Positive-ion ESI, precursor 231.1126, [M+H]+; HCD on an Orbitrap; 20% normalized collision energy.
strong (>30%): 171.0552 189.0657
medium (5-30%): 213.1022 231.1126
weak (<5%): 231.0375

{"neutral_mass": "230.1055", "precursor_ion": "C13H15N2O2+", "formula": "C13H14N2O2", "groups": "carboxylic acid; benzene ring; pyrazole", "smiles": "CC(C)n1ncc(C(=O)O)c1-c1ccccc1", "name": "5-phenyl-1-(propan-2-yl)-1H-pyrazole-4-carboxylic acid"}
